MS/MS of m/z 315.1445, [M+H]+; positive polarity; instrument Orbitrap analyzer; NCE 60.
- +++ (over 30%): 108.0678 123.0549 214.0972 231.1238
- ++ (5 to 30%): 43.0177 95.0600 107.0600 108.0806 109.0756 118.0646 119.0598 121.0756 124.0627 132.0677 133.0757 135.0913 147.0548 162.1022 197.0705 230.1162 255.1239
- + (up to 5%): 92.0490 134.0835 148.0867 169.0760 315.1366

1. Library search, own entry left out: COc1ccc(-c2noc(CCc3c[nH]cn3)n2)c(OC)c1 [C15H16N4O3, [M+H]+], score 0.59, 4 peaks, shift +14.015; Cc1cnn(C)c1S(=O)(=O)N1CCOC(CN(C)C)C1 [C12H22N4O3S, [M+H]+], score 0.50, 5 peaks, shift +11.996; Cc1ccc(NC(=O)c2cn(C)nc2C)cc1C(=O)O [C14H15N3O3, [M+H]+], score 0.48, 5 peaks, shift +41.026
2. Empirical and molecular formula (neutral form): C16H18N4O3
3. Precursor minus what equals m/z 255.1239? C2H4O2
4. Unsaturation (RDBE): 10
5. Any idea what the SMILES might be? C(C)(=O)Nc1ccc(Oc2ccc(NC(C)=O)c(N)c2)cc1N
